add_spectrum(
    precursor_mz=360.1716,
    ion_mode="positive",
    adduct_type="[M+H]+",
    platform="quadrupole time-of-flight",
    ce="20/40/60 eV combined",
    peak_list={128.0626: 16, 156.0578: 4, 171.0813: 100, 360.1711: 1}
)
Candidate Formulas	C16H27Cl2N5 (-0.1 ppm), C9H20F3N9O3 (+0.6 ppm), C22H21N3O2 (+2.6 ppm), C17H21F4N3O (+6.3 ppm), C17H19F2N7 (-7.5 ppm); 66 CHNOPSFCl formulas within 10 ppm
Formula	C22H21N3O2
Fragments	171.0813 C12H11O+; 128.0626 C10H8+
Groups	methoxy, tertiary amine, benzene ring, pyridine, pyrimidine
Smiles	COc1ccc2cc(CN(C)Cc3cc(=O)n4ccccc4n3)ccc2c1
Name	2-({[(6-methoxynaphthalen-2-yl)methyl](methyl)amino}methyl)-4H-pyrido[1,2-a]pyrimidin-4-one
